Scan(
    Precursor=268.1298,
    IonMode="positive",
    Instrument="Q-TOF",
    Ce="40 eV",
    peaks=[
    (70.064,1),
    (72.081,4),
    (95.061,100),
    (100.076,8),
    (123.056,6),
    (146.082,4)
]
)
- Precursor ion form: [M+H]+
- Molecular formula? C12H17N3O4
- Ring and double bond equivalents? 6
- In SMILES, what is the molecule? CC1CN(C(=O)Cc2cnn(C)c2)CC(C(=O)O)O1
